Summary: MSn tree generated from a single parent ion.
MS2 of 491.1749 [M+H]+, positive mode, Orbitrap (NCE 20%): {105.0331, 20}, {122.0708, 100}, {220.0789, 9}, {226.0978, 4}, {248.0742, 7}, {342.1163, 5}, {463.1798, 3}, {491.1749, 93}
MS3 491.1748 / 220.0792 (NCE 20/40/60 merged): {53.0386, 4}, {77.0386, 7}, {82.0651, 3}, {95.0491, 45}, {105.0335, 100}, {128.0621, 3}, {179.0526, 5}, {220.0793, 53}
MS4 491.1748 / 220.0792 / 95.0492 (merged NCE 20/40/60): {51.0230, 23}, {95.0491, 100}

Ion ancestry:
C26H27N4O4S+, minus C14H13N3O3 gives C12H14NOS+, minus C6H7NS gives C6H7O+
1. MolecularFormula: C26H26N4O4S
2. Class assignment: Benzene and substituted derivatives / Benzoic acids and derivatives
3. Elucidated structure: CC(=C(CCOC(=O)c1ccccc1)SC(=O)c1ccccc1)N(C=O)Cc1cnc(C)nc1N
4. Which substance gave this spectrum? Bentiamine
